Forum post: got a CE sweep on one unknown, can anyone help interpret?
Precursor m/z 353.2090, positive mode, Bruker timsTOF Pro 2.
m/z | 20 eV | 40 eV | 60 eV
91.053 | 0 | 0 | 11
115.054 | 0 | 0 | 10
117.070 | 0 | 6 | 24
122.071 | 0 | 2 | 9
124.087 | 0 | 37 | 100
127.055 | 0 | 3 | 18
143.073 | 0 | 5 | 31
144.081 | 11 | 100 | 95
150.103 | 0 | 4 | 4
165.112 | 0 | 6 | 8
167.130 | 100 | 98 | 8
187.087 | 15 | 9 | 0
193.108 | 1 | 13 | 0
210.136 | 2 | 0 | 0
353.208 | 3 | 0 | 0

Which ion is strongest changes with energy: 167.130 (C8H15N4+) at the low end, 124.087 (C6H10N3+) at the high end.
Q: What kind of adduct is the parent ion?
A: [M+H]+
Q: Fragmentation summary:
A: 193.108 C9H13N4O+; 187.087 C11H11N2O+; 167.130 C8H15N4+; 144.081 C10H10N+; 143.073 C10H9N+; 127.055 C10H7+; 124.087 C6H10N3+
Q: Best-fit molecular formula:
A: C19H24N6O
Q: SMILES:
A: Cc1cc(N2CCN(C(=O)NCCc3cc4ccccc4[nH]3)CC2)n[nH]1
